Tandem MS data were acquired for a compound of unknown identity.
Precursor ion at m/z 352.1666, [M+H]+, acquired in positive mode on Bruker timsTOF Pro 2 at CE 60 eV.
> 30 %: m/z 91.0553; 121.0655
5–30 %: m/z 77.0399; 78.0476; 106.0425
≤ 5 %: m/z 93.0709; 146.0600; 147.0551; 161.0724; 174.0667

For [M+H]+ the neutral molecule weighs 352.1666 - 1.0073 = 351.1593.
At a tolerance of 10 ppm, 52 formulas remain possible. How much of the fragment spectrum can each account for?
C17H22FN3O4 -0.3 ppm, 100%
C13H21N9OS +1.0 ppm, 100%
C20H21N3O3 +2.9 ppm, 100%
Fragment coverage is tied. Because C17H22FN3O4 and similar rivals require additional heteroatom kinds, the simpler C20H21N3O3 is chosen (+2.9 ppm; RDBE 12).
Which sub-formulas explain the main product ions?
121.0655 C8H9O+, loss of C12H13N3O2
91.0553 C7H7+, loss of C13H15N3O3; benzyl/tropylium
78.0476 C6H6+, loss of C14H16N3O3
77.0399 C6H5+, loss of C14H17N3O3; phenyl
Q: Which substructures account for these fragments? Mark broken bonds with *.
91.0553 *Cc1cccc(*)c1
All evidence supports C20H21N3O3 with the connectivity CCOc1ccc(-n2ccnc(NCc3cccc(OC)c3)c2=O)cc1.
